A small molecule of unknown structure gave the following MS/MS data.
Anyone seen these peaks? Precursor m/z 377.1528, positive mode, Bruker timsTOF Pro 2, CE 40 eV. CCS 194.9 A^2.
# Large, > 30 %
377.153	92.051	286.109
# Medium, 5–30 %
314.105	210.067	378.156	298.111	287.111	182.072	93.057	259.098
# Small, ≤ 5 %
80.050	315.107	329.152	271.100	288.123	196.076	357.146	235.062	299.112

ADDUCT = [M+H]+
FORMULA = C20H17FN6O
SMILES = O=C(NCCF)c1cc(-c2cccnc2)nc2c1cnn2Cc1cccnc1
